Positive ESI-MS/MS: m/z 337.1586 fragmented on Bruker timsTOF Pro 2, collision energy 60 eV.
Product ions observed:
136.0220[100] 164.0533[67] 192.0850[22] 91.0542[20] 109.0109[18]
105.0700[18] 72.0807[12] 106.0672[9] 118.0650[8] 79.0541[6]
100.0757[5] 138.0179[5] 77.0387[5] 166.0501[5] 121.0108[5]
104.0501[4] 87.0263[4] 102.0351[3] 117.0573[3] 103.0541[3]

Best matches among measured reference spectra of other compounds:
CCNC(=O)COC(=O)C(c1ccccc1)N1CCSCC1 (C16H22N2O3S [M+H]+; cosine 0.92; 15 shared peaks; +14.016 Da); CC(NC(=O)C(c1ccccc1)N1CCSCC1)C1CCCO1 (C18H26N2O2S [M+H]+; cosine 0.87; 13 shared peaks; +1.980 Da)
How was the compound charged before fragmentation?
[M+H]+
Possible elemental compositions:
C17H24N2O3S (+1.7 ppm), C14H22F6O2 (-3.2 ppm), C13H23F2N4O2P (-4.0 ppm), C14H22F2N2O5 (+4.9 ppm); 50 CHNOPSFCl formulas within 10 ppm
So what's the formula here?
C17H24N2O3S
Deduce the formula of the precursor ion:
C17H25N2O3S+
Q: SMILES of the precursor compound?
CCCNC(=O)COC(=O)C(c1ccccc1)N1CCSCC1
